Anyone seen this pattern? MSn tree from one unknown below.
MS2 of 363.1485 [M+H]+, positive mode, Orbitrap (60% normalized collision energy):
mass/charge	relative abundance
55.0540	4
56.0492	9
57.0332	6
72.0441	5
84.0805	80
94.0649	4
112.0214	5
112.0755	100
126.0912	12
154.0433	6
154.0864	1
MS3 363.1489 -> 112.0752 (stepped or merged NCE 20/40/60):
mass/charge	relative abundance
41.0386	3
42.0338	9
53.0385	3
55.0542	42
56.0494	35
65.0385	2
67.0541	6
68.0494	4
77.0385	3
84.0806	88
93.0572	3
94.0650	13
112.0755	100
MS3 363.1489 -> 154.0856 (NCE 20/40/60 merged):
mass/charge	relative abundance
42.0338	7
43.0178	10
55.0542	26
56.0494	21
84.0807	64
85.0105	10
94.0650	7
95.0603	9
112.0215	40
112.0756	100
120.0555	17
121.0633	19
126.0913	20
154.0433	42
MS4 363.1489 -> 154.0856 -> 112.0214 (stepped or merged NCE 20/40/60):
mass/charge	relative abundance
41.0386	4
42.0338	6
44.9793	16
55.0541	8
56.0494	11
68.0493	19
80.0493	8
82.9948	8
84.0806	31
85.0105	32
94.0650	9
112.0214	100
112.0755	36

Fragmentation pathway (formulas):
C17H23N4O3S+ -(C11H13N3O2S)-> C6H10NO+
C17H23N4O3S+ -(C9H11N3OS)-> C8H12NO2+
formula	C17H22N4O3S
name	1-ACETYL-N-[5-(5-ETHYL-1,3,4-OXADIAZOL-2-YL)-2-METHYLTHIOPHEN-3-YL]PIPERIDINE-4-CARBOXAMIDE
smiles	CCc1nnc(-c2cc(NC(=O)C3CCN(C(C)=O)CC3)c(C)s2)o1
